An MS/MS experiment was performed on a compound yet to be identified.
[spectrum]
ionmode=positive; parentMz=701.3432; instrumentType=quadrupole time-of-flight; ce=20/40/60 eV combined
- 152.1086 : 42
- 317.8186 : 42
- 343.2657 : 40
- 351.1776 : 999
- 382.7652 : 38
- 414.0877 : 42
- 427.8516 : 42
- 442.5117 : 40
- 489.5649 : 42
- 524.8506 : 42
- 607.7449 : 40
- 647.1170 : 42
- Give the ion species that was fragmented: [2M+H]+
- Calc. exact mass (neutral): 350.1664
- Determine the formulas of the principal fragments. 152.1086 C9H14NO+
- what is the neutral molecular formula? C18H26N2O3S
- Structural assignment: C1CCN(c2cccc(CNC3C4CCOC4C3(C)C)c2)S1(=O)=O
